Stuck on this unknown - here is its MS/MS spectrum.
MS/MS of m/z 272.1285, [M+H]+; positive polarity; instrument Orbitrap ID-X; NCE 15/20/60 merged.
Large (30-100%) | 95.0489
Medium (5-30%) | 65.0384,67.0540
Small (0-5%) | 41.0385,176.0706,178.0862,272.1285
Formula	C16H17NO3
Smiles	Cc1ccoc1CN1CCc2c(cccc2C(=O)O)C1
